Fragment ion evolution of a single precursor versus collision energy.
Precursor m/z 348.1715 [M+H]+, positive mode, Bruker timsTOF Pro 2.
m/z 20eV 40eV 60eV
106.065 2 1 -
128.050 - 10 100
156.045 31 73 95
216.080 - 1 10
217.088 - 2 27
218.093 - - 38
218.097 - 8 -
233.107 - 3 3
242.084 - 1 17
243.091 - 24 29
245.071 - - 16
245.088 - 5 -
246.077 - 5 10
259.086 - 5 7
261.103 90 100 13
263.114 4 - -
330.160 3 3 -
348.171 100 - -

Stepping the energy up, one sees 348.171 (C21H22N3O2+) lose its lead to 128.050 (C9H6N+).
{"formula": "C21H21N3O2", "smiles": "O=C(Nc1cccc(CN2CCOCC2)c1)c1cccc2cccnc12"}
